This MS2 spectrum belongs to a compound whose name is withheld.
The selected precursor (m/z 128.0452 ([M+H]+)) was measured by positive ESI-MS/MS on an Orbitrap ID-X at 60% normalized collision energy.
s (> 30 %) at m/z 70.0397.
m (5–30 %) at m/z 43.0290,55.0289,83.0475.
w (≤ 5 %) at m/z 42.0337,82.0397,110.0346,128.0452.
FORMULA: C4H5N3O2
SMILES: O=C(O)Cn1cnnc1
